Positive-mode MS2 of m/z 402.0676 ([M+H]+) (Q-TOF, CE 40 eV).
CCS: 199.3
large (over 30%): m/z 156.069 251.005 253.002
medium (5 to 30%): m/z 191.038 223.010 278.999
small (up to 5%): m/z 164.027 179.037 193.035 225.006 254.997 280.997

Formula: C19H16ClN3O3S
Fragments: 278.999 C12H8ClN2O2S+, 251.005 C11H8ClN2OS+, 223.010 C10H8ClN2S+
Smiles: c1(SCC(=O)Nc2cccc(OC)c2)nccn(-c2cccc(Cl)c2)c1=O
